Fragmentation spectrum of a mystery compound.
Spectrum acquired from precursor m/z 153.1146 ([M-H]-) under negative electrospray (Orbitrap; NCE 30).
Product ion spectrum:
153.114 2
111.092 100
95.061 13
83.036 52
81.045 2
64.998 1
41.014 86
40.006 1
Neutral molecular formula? C7H14N4. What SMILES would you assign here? CCC(C)(C)N=C(N)NC#N. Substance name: Guancydine.
